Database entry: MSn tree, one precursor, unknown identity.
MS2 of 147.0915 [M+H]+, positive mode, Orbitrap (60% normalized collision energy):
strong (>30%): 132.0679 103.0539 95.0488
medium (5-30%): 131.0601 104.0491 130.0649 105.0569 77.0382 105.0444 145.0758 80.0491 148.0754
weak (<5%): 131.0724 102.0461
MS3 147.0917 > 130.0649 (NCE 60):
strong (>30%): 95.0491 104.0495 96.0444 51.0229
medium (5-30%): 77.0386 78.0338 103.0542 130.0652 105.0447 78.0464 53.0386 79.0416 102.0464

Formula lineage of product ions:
C9H11N2+ -(H3N)-> C9H8N+
Formula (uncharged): C9H10N2
Which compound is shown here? 5-Amino-2-methylindole
Proposed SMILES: Cc1cc2cc(N)ccc2[nH]1
